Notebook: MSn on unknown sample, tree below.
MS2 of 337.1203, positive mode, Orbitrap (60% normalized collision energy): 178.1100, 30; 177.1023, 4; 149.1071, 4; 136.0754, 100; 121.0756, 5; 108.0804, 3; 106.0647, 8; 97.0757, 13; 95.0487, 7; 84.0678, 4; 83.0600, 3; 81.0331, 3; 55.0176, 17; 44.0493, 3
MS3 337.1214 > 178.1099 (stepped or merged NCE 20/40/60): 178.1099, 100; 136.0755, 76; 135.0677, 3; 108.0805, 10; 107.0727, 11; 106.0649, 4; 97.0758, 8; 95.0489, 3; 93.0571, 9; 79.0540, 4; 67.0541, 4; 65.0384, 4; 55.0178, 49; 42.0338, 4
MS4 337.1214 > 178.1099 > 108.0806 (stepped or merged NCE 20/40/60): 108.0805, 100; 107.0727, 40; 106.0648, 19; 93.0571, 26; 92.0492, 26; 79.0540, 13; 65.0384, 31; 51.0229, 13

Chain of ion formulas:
C16H21N2O4S+ -(C6H7O3S)-> C10H14N2O+ -(C3H4NO)-> C7H10N+
Adduct	[M+H]+
Formula	C16H20N2O4S
Smiles	O=S(=O)(c1ccccc1)N1CCN(CC(O)c2ccco2)CC1
